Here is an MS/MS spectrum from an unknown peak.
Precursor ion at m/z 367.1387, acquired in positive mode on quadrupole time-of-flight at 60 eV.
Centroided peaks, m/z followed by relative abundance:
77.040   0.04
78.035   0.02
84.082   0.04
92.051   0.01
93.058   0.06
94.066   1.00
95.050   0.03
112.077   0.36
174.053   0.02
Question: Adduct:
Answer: [M+H]+
Question: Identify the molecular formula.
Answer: C17H17F3N4O2
Question: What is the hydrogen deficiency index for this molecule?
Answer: 10
Question: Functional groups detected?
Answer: amide; secondary amine; benzene ring; pyrrolidine; pyrazole; trifluoromethyl
Question: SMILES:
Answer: O=C(Nc1cnn(-c2ccc(C(F)(F)F)cc2)c1)C1CC2OCCC2N1
